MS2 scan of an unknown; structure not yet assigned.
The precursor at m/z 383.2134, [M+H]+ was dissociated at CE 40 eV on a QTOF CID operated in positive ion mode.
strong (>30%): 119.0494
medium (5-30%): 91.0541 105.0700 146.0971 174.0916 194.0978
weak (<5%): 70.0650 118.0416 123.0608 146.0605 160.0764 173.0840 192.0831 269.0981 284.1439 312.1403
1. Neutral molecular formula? C23H27FN2O2
2. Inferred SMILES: Cc1cc(C2CN(C(=O)c3ccc(CN4CCCC4)cc3)CCO2)ccc1F
